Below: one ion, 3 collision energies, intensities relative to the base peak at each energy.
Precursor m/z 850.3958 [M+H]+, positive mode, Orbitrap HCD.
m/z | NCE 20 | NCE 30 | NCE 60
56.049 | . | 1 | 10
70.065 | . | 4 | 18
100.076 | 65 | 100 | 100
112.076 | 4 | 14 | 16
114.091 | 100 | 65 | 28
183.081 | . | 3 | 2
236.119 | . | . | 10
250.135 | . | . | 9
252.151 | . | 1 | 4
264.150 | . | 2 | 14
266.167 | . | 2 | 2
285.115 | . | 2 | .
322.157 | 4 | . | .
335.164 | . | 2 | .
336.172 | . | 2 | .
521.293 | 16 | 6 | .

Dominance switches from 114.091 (C6H12NO+) to 100.076 (C5H10NO+) across the collision energy range.
formula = C46H55N7O7S
smiles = Cc1nn(C)c(COc2ccc(N3CCN(S(=O)(=O)N(C)C)CC3)cc2)c1-c1cccc2c(CCCOc3cccc4ccccc34)c(C(=O)O)n(CCN3CCOCC3)c12
